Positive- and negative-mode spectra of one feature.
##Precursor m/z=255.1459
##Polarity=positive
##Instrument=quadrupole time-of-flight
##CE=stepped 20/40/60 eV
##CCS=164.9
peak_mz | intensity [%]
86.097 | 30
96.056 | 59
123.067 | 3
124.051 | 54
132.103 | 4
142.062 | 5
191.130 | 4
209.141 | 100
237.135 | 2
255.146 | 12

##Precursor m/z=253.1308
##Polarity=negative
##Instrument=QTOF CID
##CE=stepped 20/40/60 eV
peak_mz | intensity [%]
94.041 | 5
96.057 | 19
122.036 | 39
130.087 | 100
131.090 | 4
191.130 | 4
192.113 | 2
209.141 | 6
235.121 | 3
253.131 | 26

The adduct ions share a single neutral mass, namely 254.1386 from 255.1459 as [M+H]+, 254.1381 from 253.1308 as [M-H]-.
What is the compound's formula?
C11H18N4O3
Assigned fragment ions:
from the [M+H]+ precursor, 209.141 C10H17N4O+, 191.130 C10H15N4+, 124.051 C5H6N3O+, 96.056 C4H6N3+, 86.097 C5H12N+
Molecular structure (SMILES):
Cc1n[nH]c(CC(=O)NC(CC(C)C)C(=O)O)n1
